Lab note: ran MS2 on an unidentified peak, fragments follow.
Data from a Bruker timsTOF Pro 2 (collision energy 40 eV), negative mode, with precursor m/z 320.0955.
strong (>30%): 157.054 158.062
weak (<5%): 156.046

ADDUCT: [M-H]-
PRECURSOR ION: C16H18NO4S-
FORMULA: C16H19NO4S
RDBE: 8
SMILES: O=S(=O)(CC1CCCCO1)Nc1cccc2cccc(O)c12
